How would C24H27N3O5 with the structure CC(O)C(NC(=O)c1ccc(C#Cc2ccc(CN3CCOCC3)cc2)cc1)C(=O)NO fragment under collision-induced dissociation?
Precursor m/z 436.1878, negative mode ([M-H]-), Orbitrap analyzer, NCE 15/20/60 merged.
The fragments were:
41.998[0.38] "CNO-" | 72.009[0.05] "C2H2NO2-" | 261.078[0.02]
276.138[0.02] "C19H18NO-" | 301.134[0.06] "C20H17N2O-" | 319.144[0.13] "C20H19N2O2-"
320.128[0.03] "C20H18NO3-" | 331.144[0.04] "C21H19N2O2-" | 347.139[0.85] "C21H19N2O3-"
374.150[0.53] "C22H20N3O3-" | 376.141[0.04] "C22H20N2O4-" | 392.160[1.00] "C22H22N3O4-"
436.186[0.54] "C24H26N3O5-"
